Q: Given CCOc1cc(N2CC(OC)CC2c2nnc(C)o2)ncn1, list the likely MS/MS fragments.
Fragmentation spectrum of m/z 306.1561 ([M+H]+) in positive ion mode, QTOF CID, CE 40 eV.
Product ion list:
> 30 %: [162.0672 [C8H8N3O+]]
5–30 %: [118.0294 [C7H4NO+],194.0934 [C9H12N3O2+]]
≤ 5 %: [135.0561 [C7H7N2O+],190.0990 [C10H12N3O+]]
Collision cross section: 171.2
